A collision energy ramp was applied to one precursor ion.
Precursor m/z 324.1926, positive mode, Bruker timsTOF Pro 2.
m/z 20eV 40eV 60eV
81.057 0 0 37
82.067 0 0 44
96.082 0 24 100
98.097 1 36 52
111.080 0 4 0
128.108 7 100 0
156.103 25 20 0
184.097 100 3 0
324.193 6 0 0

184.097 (C9H14NO3+) dominates at low energy and 96.082 (C6H10N+) at high energy.
Ion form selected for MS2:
[M+H]+
Proposed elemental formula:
C16H25N3O4
Compound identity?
N-[2-(3,5-dimethyl-1,2-oxazol-4-yl)ethyl]-2-(3-methoxy-2-oxoazepan-1-yl)acetamide
Annotated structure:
COC1CCCCN(CC(=O)NCCc2c(C)noc2C)C1=O
